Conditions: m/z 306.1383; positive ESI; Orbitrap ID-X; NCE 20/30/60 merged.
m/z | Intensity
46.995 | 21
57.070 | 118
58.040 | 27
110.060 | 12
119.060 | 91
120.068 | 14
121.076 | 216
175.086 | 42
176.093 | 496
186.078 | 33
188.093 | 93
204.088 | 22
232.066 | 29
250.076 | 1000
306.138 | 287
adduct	[M+H]+
neutral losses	C4H8 (butene) to 250.076
formula	C14H19N5OS
smiles	Cc1cccc(-c2nc(NC(=O)CSC(C)(C)C)n[nH]2)n1
